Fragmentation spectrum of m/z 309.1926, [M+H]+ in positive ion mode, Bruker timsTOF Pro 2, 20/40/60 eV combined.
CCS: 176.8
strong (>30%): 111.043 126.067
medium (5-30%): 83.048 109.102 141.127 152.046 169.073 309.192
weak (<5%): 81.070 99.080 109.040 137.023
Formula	C15H24N4O3
Fragments	152.046 C6H6N3O2+; 126.067 C5H8N3O+; 109.102 C8H13+
Rdbe	6
Groups	methoxy, urea, pyrimidine
Smiles	CCC1(CC)C(NC(=O)Nc2ncncc2OC)CC1OC
